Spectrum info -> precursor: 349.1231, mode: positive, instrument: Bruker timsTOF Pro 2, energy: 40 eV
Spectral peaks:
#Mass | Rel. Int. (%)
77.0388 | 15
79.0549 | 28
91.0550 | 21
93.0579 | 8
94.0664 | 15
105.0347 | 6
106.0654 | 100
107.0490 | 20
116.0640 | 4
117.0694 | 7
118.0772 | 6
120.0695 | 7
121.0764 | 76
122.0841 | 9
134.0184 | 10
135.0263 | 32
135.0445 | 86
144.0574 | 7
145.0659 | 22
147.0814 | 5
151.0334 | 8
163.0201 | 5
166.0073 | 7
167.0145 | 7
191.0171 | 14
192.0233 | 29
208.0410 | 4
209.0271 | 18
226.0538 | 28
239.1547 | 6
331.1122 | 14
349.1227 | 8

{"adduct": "[M+H]+", "formula": "C17H20N2O4S", "name": "3-{[(4-methylpyridin-2-yl)methyl]sulfamoyl}-4-(propan-2-yl)benzoic acid", "smiles": "Cc1ccnc(CNS(=O)(=O)c2cc(C(=O)O)ccc2C(C)C)c1"}
